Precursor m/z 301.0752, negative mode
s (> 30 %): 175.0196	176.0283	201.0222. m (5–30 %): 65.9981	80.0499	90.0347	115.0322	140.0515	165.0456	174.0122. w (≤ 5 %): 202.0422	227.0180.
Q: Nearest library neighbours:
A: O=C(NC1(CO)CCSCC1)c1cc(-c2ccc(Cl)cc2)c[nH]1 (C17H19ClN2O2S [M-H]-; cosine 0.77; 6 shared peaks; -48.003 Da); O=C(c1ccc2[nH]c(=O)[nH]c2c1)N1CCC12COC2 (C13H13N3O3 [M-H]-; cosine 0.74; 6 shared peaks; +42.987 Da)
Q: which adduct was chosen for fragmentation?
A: [M-H]-
Q: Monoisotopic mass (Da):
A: 302.0822
Q: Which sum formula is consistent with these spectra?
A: C16H15ClN2O2
Q: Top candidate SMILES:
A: O=C(c1cc(-c2ccc(Cl)cc2)c[nH]1)N1CCC12COC2
Q: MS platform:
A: Bruker timsTOF Pro 2
Q: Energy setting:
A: 60 eV
Q: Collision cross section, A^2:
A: 175.1
